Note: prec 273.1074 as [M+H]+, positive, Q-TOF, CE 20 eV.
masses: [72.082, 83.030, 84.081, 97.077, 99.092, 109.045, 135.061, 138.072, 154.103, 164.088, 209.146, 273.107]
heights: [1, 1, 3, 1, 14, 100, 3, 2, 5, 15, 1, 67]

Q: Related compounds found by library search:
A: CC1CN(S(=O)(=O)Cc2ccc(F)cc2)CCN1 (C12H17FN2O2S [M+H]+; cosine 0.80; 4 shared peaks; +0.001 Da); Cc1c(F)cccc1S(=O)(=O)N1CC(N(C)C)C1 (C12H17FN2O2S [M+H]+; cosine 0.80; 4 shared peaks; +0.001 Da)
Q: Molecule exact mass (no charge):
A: 272.0995
Q: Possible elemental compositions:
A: C12H17FN2O2S (+2.4 ppm), C17H14F2O (-4.2 ppm), C9H15F3N2O4 (+6.4 ppm); 28 CHNOPSFCl formulas within 10 ppm
Q: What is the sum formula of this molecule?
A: C12H17FN2O2S
Q: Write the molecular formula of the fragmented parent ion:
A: C12H18FN2O2S+
Q: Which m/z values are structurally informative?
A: 109.045 = fluorobenzyl
Q: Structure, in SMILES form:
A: CN(C)C1CN(S(=O)(=O)Cc2cccc(F)c2)C1
